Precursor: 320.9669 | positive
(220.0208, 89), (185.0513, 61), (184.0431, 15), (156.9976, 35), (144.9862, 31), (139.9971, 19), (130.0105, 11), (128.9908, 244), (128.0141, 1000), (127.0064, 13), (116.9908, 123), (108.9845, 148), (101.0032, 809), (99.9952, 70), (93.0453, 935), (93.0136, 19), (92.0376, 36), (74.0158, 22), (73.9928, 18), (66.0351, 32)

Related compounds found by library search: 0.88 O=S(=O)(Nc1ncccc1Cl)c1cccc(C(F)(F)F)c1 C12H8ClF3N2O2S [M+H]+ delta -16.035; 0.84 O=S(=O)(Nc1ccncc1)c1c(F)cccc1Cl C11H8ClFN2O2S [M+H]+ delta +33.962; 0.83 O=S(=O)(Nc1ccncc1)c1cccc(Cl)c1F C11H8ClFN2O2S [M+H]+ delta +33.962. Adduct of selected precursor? [M+H]+. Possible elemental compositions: C11H7Cl2FN2O2S (+2.2 ppm), C10H10ClN2O2PS2 (-4.3 ppm), C8H5ClN4O6S (-6.9 ppm), C10H5ClO10 (+7.8 ppm); 74 CHNOPSFCl formulas within 10 ppm. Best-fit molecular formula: C11H7Cl2FN2O2S. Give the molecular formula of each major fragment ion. 128.9908 C6H3ClF+; 108.9845 C6H2Cl+. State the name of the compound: 2-chloro-N-(3-chloropyridin-2-yl)-4-fluorobenzene-1-sulfonamide. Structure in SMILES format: O=S(=O)(Nc1ncccc1Cl)c1ccc(F)cc1Cl. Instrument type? Bruker timsTOF Pro 2. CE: 60 eV. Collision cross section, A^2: 159.2.
